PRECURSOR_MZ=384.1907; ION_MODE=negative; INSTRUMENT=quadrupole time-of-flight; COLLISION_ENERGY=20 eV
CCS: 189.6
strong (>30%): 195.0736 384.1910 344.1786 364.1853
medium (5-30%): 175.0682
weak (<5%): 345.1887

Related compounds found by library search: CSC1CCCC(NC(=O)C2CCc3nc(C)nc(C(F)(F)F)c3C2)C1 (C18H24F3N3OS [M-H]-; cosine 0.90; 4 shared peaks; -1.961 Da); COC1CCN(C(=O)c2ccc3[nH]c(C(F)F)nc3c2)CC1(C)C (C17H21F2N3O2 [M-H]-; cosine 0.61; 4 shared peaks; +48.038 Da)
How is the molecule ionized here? [M-H]-
Neutral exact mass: 385.1977
What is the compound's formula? C19H26F3N3O2
Identify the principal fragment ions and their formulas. 364.1853 C19H24F2N3O2-; 344.1786 C19H23FN3O2-; 195.0736 C10H9F2N2-; 175.0682 C10H8FN2-
Which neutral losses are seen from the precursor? FH (hydrogen fluoride) to 364.1853
Can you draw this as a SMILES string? Cc1nc2c(c(C(F)(F)F)n1)CC(C(=O)NCC1(CO)CCCCC1)CC2
